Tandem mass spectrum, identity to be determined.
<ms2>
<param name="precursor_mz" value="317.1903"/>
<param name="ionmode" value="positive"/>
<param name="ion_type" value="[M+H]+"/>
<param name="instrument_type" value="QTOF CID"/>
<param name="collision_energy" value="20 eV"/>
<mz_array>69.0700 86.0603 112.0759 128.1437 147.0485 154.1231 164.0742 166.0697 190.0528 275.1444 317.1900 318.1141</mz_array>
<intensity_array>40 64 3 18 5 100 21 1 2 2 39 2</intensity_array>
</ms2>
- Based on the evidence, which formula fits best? C15H28N2O3S
- Which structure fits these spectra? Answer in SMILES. CC(C)N(CC1CCC1)C(=O)NCC1CCS(=O)(=O)CC1
